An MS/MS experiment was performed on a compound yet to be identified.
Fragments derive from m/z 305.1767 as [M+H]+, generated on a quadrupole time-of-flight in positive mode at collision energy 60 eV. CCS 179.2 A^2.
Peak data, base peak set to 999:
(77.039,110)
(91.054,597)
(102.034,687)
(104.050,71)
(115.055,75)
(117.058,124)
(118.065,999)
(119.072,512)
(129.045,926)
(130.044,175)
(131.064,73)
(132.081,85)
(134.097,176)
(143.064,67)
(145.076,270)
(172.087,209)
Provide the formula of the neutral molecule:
C19H20N4
Structure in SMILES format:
Cc1cccc(N2CCN(c3cnc4ccccc4n3)CC2)c1
